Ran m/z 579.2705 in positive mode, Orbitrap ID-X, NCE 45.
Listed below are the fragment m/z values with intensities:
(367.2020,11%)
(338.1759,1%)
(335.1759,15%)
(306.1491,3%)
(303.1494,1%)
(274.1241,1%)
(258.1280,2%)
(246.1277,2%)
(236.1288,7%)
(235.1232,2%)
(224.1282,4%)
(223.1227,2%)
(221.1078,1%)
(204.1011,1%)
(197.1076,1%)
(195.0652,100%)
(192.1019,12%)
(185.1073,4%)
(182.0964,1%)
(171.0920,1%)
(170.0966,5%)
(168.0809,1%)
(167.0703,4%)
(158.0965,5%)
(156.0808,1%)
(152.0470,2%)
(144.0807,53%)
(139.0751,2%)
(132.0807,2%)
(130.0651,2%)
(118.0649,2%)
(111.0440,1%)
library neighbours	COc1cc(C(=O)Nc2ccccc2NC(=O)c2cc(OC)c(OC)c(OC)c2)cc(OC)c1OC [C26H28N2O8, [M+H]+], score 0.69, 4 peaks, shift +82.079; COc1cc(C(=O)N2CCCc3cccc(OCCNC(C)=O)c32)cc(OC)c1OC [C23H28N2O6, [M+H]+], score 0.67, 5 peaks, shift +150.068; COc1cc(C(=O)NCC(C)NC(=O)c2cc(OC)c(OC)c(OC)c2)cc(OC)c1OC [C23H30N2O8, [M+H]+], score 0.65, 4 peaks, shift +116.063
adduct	[M+H]+
candidate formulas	C20H45Cl2FN10S2 (+0.2 ppm), C32H38N2O8 (+0.7 ppm), C27H38F4N2O7 (+3.0 ppm), C29H43F4O3PS (+4.4 ppm); 228 CHNOPSFCl formulas within 5 ppm
formula	C32H38N2O8
class	Yohimbine alkaloids
np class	Alkaloids / Tryptophan alkaloids / Yohimbine-like alkaloids
smiles	COC(=O)C1C2CC3c4[nH]c5ccccc5c4CCN3CC2CC(OC(=O)c2cc(OC)c(OC)c(OC)c2)C1OC
name	Deserpidine
